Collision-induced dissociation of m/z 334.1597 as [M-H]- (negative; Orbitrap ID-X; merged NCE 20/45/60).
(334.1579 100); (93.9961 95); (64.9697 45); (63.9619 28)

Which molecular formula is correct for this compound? C17H25N3O2S. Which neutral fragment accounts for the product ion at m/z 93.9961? C16H20N2. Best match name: naratriptan. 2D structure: CNS(=O)(=O)CCc1ccc2[nH]cc(C3CCN(C)CC3)c2c1.
